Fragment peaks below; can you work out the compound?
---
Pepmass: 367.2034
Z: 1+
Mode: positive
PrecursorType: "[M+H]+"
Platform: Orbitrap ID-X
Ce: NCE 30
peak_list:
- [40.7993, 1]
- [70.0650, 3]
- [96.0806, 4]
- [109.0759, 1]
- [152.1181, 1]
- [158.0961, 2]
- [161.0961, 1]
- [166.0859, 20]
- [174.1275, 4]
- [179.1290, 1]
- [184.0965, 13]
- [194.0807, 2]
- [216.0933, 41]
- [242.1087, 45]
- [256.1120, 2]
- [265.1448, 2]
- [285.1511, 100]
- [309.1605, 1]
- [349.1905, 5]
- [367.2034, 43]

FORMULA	C20H23FN6
SMILES	Cc1cnn(CCN2CCN(c3ncnc(-c4ccccc4)c3F)CC2)c1
